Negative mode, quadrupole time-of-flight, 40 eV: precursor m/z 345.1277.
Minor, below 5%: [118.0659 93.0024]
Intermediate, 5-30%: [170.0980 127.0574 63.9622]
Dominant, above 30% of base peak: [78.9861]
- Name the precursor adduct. [M-H]-
- Write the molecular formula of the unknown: C18H22N2O3S
- Structure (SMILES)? CC(NC(=O)N1CCC(S(C)(=O)=O)C1)c1ccc2ccccc2c1
- Annotated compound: 3-methanesulfonyl-N-[1-(naphthalen-2-yl)ethyl]pyrrolidine-1-carboxamide
